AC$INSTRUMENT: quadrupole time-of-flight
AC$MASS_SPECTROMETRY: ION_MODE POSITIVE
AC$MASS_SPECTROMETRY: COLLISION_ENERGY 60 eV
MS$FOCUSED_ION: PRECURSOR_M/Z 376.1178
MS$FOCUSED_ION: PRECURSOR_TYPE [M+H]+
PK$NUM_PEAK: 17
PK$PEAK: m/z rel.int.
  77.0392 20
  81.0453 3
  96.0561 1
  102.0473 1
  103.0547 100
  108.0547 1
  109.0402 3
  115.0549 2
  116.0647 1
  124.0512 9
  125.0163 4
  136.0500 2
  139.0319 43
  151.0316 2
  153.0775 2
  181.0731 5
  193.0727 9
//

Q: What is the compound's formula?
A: C17H18ClN5O3
Q: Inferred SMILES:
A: CC(NC(=O)Cn1cnc2c1c(=O)n(C)c(=O)n2C)c1ccccc1Cl
